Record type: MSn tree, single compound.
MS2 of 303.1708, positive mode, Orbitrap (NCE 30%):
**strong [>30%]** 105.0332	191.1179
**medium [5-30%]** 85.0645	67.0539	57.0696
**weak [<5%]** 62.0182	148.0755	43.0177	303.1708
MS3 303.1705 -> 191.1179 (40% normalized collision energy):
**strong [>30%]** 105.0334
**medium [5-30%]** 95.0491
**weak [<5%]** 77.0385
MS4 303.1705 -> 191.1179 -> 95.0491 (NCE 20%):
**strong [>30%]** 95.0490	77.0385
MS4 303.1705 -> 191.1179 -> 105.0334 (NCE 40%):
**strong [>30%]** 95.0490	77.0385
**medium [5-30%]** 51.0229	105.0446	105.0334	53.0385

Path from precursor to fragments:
C17H23N2O3+ -(C6H8O2)-> C11H15N2O+ -(C5H8N2)-> C6H7O+
C17H23N2O3+ -(C6H8O2)-> C11H15N2O+ -(C4H10N2)-> C7H5O+
ADDUCT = [M+H]+
FORMULA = C17H22N2O3
SMILES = O=C(c1ccccc1)N1CCN(C(=O)C2CCOCC2)CC1
